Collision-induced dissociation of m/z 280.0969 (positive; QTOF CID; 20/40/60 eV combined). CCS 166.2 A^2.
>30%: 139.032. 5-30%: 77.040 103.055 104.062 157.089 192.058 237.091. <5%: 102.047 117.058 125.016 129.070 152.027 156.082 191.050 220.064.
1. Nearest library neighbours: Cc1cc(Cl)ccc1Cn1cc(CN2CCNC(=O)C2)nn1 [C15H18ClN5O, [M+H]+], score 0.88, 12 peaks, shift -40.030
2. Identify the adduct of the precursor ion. [M+H]+
3. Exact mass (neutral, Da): 279.0887
4. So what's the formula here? C12H14ClN5O
5. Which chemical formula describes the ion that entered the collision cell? C12H15ClN5O+
6. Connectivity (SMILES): Cc1cc(Cl)ccc1Cn1cc(CNC(N)=O)nn1
